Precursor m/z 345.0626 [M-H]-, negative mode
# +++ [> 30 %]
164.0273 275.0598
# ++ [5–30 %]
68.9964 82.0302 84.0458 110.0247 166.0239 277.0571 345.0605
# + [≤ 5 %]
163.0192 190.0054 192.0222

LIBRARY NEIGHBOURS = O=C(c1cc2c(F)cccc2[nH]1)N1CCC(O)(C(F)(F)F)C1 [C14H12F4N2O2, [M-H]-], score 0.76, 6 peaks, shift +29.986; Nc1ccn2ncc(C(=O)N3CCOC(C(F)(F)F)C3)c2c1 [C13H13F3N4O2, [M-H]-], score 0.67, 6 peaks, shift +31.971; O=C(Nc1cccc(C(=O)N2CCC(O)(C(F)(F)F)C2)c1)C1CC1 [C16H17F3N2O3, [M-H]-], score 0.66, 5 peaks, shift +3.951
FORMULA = C15H14ClF3N2O2
FRAGMENTS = 275.0598 C14H12ClN2O2-, 164.0273 C9H7ClN-, 110.0247 C5H4NO2-, 84.0458 C4H6NO-, 82.0302 C4H4NO-, 68.9964 CF3-
SMILES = Cc1[nH]c2ccc(Cl)cc2c1C(=O)N1CCC(O)(C(F)(F)F)C1
INSTRUMENT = Bruker timsTOF Pro 2
COLLISION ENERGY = 40 eV
CCS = 169.4
